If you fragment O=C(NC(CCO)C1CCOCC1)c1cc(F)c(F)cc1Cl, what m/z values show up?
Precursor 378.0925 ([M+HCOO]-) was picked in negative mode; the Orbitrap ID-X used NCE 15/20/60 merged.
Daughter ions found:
(41.9981,15%) CNO-
(44.0137,2%) CH2NO-
(44.9977,5%)
(110.0606,6%) C6H8NO-
(139.0759,8%) C8H11O2-
(140.0711,4%) C7H10NO2-
(146.9815,2%) C6H2ClF2-
(184.0972,6%) C9H14NO3-
(332.0865,100%) C15H17ClF2NO3-
